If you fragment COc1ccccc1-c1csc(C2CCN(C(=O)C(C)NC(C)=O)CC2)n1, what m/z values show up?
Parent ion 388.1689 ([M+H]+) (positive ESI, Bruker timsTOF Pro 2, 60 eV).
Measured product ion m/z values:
picco 82.0653 int. 199 = C5H8N+
picco 93.0577 int. 288 = C6H7N+
picco 126.0382 int. 188 = C6H8NS+
picco 150.0138 int. 699
picco 165.0245 int. 431
picco 165.0374 int. 279
picco 177.0252 int. 340 = C9H7NOS+
picco 180.0482 int. 357 = C9H10NOS+
picco 192.0484 int. 801 = C10H10NOS+
picco 204.0484 int. 1000 = C11H10NOS+
picco 226.0694 int. 250 = C14H12NS+
picco 228.0484 int. 436 = C13H10NOS+
picco 242.0643 int. 790 = C14H12NOS+
picco 258.0954 int. 623 = C15H16NOS+
picco 275.1223 int. 288 = C15H19N2OS+
